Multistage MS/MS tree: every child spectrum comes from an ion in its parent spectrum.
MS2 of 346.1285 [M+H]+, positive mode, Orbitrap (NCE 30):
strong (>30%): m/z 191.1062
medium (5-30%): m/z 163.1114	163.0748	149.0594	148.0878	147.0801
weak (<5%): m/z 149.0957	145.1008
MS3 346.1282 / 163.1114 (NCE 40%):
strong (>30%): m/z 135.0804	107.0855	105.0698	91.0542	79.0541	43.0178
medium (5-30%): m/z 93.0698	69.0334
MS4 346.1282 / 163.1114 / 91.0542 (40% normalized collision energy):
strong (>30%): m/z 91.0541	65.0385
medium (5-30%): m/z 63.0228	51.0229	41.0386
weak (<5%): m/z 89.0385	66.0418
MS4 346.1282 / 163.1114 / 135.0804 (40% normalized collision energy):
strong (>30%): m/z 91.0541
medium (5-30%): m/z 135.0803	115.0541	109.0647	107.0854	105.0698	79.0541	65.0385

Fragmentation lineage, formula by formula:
C18H20NO6+, minus C7H5NO5 gives C11H15O+, minus C4H8O gives C7H7+
C18H20NO6+, minus C7H5NO5 gives C11H15O+, minus C2H4 gives C9H11O+
What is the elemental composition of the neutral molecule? C18H19NO6. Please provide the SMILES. CCOc1cc2c(cc1CNC(=O)c1ccc(C(=O)O)o1)OC(C)C2.
